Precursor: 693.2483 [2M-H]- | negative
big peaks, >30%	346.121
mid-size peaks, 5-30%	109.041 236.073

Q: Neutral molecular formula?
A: C20H17N3O3
Q: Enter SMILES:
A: O=C(CNC(=O)c1ccc(-c2ccccc2)cc1)Nc1cnccc1O
Q: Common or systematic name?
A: 2-({[1,1'-biphenyl]-4-yl}formamido)-N-(4-hydroxypyridin-3-yl)acetamide
Q: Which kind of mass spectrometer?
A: Bruker timsTOF Pro 2
Q: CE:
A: 20/40/60 eV combined
Q: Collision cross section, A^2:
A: 253.8
